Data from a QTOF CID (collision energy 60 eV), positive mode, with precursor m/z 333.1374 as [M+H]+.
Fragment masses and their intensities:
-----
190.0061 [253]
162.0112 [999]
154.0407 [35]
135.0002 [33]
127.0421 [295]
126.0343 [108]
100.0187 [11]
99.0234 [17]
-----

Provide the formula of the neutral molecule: C18H21ClN2O2
Structure, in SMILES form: CC(C)COC1CCN(C(=O)c2cc(Cl)cc3cccnc23)C1
